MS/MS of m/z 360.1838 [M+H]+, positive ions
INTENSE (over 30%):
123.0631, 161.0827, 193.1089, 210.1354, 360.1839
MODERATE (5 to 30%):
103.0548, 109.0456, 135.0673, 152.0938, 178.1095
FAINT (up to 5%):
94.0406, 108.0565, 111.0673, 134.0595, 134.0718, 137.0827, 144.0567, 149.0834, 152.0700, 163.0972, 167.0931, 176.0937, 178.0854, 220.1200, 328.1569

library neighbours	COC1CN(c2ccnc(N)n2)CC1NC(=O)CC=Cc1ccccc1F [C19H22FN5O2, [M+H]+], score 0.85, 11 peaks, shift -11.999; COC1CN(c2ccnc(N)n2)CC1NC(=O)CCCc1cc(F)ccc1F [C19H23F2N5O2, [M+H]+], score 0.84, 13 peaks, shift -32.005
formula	C18H22FN5O2
fragments	210.1354 C9H16N5O+; 193.1089 C9H13N4O+; 163.0972 C8H11N4+; 161.0827 C8H9N4+; 123.0631 C8H8F+; 109.0456 C7H6F+
smiles	COC1CN(c2ccnc(N)n2)CC1NC(=O)CCc1ccccc1F
name	rac-N-[(3R,4S)-1-(2-aminopyrimidin-4-yl)-4-methoxypyrrolidin-3-yl]-3-(2-fluorophenyl)propanamide
instrument	Bruker timsTOF Pro 2
collision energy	40 eV
ccs	186.9
